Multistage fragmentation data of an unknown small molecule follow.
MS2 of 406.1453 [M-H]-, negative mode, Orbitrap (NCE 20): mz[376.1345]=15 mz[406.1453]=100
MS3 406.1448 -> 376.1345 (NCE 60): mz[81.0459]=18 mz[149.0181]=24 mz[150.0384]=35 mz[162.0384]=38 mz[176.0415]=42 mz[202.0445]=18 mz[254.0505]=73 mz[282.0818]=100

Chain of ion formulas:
C20H20N7OS- -(CH2O)-> C19H18N7S-
1. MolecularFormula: C20H21N7OS
2. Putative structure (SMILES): Cn1cc(C(CO)Nc2nc(-c3cnccn3)nc3sc4c(c23)CCCC4)cn1
